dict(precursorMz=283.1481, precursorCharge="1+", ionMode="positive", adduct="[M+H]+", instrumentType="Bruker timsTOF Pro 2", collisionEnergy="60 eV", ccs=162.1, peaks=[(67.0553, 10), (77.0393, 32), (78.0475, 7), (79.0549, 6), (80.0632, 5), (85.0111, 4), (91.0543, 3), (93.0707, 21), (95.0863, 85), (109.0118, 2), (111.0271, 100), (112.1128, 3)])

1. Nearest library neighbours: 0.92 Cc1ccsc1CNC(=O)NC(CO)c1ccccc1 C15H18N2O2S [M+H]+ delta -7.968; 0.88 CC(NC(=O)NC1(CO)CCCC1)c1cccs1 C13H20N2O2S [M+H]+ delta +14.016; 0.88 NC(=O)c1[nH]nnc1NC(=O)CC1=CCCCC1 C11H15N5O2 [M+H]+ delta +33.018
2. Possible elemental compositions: C14H22N2O2S (+2.2 ppm), C19H19FO (-4.1 ppm), C7H19FN8OS (+7.7 ppm), C16H20F2O2 (-8.2 ppm), C15H23O3P (+8.3 ppm); 21 CHNOPSFCl formulas within 10 ppm
3. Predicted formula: C14H22N2O2S
4. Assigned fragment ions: 111.0271 C6H7S+; 95.0863 C7H11+; 93.0707 C7H9+; 77.0393 C6H5+; 67.0553 C5H7+
5. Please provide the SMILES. O=C(NCCc1cccs1)NC1CCCCC1CO
6. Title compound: 1-[2-(hydroxymethyl)cyclohexyl]-3-[2-(thiophen-2-yl)ethyl]urea
